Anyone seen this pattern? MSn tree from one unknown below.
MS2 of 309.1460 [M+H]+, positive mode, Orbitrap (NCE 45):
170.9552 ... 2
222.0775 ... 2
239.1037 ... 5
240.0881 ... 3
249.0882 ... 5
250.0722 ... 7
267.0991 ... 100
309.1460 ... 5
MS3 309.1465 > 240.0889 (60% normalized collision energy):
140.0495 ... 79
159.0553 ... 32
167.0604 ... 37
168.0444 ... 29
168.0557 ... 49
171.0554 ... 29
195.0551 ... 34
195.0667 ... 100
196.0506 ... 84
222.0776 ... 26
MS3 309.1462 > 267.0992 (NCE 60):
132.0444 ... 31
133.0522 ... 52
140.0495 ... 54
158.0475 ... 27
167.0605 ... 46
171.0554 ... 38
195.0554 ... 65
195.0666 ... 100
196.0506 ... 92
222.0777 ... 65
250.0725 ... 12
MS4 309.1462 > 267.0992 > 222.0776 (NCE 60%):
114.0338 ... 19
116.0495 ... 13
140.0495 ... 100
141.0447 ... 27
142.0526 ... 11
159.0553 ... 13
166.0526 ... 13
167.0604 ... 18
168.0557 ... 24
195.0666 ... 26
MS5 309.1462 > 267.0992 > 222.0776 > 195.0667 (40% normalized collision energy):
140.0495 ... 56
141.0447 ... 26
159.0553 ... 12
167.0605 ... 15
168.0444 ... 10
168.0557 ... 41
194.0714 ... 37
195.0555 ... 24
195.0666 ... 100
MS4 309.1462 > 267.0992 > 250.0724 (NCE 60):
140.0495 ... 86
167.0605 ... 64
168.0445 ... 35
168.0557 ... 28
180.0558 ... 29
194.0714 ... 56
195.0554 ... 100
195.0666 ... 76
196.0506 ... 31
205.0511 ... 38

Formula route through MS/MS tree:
C16H17N6O+ -(C3H6)-> C13H11N6O+ -(CH3NO)-> C12H8N5+ -(CHN)-> C11H7N4+
C16H17N6O+ -(C3H6)-> C13H11N6O+ -(H3N)-> C13H8N5O+
formula	C16H16N6O
smiles	CC(C)n1nc(-c2cc3cc(O)ccc3[nH]2)c2c(N)ncnc21
